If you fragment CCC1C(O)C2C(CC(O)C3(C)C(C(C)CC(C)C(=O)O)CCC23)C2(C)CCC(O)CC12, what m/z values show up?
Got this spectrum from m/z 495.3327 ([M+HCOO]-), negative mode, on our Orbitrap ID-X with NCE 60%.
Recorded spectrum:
97.0658 [2] / 123.0814 [3] / 293.2475 [7] / 331.2629 [7] / 383.2937 [3] / 385.3095 [17] / 431.3148 [6] / 447.3094 [3] / 449.3252 [100]
